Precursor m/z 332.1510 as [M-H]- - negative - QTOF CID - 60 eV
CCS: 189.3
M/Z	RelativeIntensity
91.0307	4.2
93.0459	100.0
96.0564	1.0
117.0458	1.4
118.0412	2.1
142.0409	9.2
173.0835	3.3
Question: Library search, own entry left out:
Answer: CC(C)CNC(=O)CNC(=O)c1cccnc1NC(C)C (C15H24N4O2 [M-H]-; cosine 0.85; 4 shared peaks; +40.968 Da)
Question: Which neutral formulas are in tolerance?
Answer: C19H19N5O (-2.1 ppm), C13H24ClN5O3 (+4.5 ppm), C14H24F5NS (+9.9 ppm); 36 CHNOPSFCl formulas within 10 ppm
Question: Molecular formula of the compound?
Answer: C19H19N5O
Question: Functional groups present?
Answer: urea; benzene ring; pyridine; pyrazole
Question: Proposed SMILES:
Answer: Cc1cc(NC(=O)NC2Cc3ccccc3C2)n(-c2ccccn2)n1
Question: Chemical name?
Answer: 1-(2,3-dihydro-1H-inden-2-yl)-3-[3-methyl-1-(pyridin-2-yl)-1H-pyrazol-5-yl]urea
